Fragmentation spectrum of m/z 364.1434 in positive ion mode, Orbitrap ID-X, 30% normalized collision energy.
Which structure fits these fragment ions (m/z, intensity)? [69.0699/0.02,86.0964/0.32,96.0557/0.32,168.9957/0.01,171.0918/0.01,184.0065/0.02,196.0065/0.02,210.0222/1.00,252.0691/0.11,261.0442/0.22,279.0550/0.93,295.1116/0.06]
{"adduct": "[M+H]+", "formula": "C16H21N5O3S", "smiles": "O=C(NCCn1cncn1)c1ccccc1S(=O)(=O)N1CCCCC1"}
